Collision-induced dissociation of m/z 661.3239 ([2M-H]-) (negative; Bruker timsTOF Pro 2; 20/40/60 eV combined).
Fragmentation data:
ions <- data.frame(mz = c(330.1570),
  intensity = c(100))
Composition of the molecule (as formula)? C16H21N5O3. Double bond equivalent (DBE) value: 9.
